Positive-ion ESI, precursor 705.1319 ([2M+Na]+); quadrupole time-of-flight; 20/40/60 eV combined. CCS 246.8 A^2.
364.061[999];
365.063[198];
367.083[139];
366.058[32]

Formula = C13H15F4NO3S
Rdbe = 5
